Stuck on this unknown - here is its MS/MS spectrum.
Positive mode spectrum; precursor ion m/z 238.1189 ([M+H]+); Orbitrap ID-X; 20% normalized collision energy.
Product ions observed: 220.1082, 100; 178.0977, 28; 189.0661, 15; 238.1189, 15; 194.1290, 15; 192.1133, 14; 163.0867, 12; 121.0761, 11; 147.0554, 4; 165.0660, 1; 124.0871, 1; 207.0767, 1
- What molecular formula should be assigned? C11H15N3O3
- Canonical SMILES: O=C1CCC(C(=O)O)C(c2cnn(C)c2)N1C
